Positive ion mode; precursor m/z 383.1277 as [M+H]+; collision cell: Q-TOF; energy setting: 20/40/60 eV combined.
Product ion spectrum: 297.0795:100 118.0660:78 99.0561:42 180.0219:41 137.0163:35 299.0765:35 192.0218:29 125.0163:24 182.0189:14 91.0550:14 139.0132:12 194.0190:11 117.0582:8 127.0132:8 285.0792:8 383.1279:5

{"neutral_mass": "382.1197", "precursor_ion": "C20H20ClN4O2+", "fragments": "297.0795 C17H14ClN2O+, 192.0218 C10H7ClNO+, 180.0219 C9H7ClNO+, 125.0163 C7H6Cl+, 118.0660 C8H8N+, 117.0582 C8H7N+, 99.0561 C4H7N2O+, 91.0550 C7H7+", "diagnostic_ions": "125.0163 = chlorobenzyl, 91.0550 = benzyl/tropylium", "formula": "C20H19ClN4O2", "groups": "aniline nitrogen; urea; benzene ring; aryl chloride", "smiles": "O=C1NCCN1Cc1ccccc1NCc1ncc(-c2ccccc2Cl)o1", "name": "1-{[2-({[5-(2-chlorophenyl)-1,3-oxazol-2-yl]methyl}amino)phenyl]methyl}imidazolidin-2-one"}
